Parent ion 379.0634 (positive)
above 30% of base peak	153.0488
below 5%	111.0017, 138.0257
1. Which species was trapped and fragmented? [M+H]+
2. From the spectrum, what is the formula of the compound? C16H15ClN4O3S
3. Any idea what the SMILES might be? N1C(=O)COc2c1cc(Cl)cc2NC(=O)C1CCCN1c1nccs1
4. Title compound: N-(6-chloro-3-oxo-3,4-dihydro-2H-1,4-benzoxazin-8-yl)-1-(1,3-thiazol-2-yl)pyrrolidine-2-carboxamide
5. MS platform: Bruker timsTOF Pro 2
6. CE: 40 eV
7. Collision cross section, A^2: 189.4
